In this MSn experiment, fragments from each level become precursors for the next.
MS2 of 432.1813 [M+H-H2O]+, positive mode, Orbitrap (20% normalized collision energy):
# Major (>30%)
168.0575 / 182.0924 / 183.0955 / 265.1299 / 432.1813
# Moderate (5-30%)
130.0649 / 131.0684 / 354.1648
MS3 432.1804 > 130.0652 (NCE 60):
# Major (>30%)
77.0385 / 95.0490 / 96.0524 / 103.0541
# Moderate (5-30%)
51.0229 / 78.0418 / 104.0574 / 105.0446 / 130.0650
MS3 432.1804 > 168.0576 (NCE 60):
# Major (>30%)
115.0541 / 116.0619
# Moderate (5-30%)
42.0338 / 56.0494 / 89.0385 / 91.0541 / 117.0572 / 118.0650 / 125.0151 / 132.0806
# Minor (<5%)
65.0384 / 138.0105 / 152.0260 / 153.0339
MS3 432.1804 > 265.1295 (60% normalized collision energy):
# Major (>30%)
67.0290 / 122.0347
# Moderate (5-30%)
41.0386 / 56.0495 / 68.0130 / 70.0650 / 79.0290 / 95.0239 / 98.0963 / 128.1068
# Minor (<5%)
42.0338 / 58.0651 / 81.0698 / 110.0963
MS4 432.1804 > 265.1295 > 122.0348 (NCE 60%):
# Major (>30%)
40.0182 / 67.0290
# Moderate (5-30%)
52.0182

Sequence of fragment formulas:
C21H27ClN5O3+ -(C12H19ClN4O3)-> C9H8N+
C21H27ClN5O3+ -(C12H16N4O3)-> C9H11ClN+
C21H27ClN5O3+ -(C9H10ClN)-> C12H17N4O3+ -(C7H13NO2)-> C5H4N3O+
Q: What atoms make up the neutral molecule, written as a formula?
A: C21H28ClN5O4
Q: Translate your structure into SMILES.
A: CC1CN(C(=O)Cn2cc(NC(=O)NCC(C)(O)c3cccc(Cl)c3)cn2)CC(C)O1
